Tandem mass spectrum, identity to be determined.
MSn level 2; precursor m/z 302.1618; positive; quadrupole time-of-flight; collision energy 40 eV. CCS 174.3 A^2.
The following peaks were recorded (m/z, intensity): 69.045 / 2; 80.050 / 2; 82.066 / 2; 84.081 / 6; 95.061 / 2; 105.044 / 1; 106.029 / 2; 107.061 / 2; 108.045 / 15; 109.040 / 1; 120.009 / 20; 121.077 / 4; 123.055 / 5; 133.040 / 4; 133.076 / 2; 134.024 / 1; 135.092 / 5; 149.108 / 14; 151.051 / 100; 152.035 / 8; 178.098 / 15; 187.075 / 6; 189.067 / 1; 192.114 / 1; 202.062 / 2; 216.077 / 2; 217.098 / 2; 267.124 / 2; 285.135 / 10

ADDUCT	[M+H]+
NEUTRAL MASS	301.1539
PRECURSOR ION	C15H20N5O2+
FRAGMENTS	151.051 C7H7N2O2+; 120.009 C6H2NO2+; 108.045 C6H6NO+
DIAGNOSTIC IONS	84.081 = tetrahydropyridinium (piperidine type)
FORMULA	C15H19N5O2
RDBE	9
GROUPS	amide; piperidine; imidazole
SMILES	Cn1cc(C(N)=O)cc1C(=O)N1CCCCC1c1ncc[nH]1
